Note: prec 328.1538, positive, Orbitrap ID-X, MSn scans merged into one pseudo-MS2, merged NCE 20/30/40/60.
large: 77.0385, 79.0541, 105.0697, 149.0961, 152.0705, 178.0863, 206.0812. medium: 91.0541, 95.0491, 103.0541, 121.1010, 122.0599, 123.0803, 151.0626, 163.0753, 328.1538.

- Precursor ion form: [M+H]+
- What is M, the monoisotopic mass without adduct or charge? 327.1471
- State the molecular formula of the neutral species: C19H21NO4
- Which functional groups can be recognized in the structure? amide; benzene ring
- Top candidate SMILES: Cc1cc(C)cc(OC(C)C(=O)Nc2ccc3c(c2)OCCO3)c1
